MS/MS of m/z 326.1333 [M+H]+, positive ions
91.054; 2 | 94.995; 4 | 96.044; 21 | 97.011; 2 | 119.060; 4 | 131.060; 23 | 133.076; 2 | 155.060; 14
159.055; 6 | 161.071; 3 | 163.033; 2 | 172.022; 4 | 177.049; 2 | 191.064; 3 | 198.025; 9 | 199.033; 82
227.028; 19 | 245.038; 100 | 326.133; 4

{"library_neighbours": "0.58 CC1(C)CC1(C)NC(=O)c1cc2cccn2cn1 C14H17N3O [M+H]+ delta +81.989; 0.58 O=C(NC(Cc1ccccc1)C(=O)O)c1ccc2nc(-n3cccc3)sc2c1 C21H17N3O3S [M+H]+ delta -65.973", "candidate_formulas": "C15H20FN3O2S (0.0 ppm), C23H16FN (-2.0 ppm), C18H19N3OS (+3.5 ppm), C8H17F2N9OS (+4.7 ppm); 21 CHNOPSFCl formulas within 5 ppm", "formula": "C18H19N3OS", "smiles": "C1(C)CCCN(C(=O)c2nc3ccccn3c2-c2ccsc2)C1", "name": "3-METHYL-1-[3-(THIOPHEN-3-YL)IMIDAZO[1,2-A]PYRIDINE-2-CARBONYL]PIPERIDINE", "instrument": "Orbitrap ID-X", "collision_energy": "NCE 60%"}
